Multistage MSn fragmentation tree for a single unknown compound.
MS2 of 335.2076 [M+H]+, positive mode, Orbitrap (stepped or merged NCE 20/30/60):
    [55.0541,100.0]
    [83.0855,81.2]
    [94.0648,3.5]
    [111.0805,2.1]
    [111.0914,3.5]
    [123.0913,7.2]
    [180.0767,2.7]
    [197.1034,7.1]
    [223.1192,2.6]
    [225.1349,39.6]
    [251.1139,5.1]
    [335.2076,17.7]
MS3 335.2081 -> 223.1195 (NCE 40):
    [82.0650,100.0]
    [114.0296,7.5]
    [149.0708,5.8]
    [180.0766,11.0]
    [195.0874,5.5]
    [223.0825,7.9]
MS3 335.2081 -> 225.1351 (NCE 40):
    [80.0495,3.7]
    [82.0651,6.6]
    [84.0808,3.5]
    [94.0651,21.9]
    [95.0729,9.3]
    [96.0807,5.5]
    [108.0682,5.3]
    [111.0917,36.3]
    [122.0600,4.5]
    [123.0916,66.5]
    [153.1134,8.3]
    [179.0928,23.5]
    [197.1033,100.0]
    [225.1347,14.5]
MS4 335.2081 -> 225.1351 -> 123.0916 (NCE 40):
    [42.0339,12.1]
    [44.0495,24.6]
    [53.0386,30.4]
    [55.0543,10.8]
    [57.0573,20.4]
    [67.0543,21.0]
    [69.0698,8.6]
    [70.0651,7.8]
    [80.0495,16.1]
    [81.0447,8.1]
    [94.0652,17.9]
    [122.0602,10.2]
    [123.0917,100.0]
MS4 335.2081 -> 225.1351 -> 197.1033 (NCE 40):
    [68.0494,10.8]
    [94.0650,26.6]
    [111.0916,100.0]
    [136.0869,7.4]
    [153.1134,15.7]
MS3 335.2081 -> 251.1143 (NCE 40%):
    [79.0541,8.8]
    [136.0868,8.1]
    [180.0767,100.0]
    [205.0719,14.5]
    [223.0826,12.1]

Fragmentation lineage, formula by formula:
C17H27N4O3+ -(C7H12O)-> C10H15N4O2+
C17H27N4O3+ -(C7H10O)-> C10H17N4O2+ -(C2H4)-> C8H13N4O2+
C17H27N4O3+ -(C6H12)-> C11H15N4O3+
Q: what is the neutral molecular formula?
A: C17H26N4O3
Q: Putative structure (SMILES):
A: C=CC(C)(CC)C(=O)N1CCC(c2nc(C(=O)OCC)n[nH]2)CC1
